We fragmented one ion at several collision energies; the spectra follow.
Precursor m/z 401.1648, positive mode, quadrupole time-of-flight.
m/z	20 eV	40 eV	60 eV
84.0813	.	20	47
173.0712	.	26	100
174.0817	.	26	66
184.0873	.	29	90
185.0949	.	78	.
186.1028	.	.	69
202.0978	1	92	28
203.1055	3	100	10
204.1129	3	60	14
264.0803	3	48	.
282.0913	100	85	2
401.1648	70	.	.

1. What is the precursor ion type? [M+H]+
2. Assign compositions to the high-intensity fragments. 264.0803 C12H14N3O2S+; 204.1129 C11H14N3O+; 202.0978 C11H12N3O+; 186.1028 C11H12N3+; 184.0873 C11H10N3+; 173.0712 C10H9N2O+; 84.0813 C5H10N+
3. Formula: C20H24N4O3S
4. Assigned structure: c1ccc2c(c1)N(C(=O)c1cccnc1NC1CCCN(S(C)(=O)=O)C1)CC2
